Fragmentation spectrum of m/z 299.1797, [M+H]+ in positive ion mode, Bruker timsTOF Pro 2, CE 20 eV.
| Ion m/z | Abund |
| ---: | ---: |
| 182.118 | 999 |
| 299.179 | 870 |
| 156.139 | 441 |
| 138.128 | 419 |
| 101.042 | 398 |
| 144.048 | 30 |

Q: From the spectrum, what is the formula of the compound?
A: C15H26N2O2S
Q: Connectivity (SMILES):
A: O=C(NCC1CCCS1)N1CCC(C2CCCO2)CC1
Q: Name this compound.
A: 4-(oxolan-2-yl)-N-[(thiolan-2-yl)methyl]piperidine-1-carboxamide
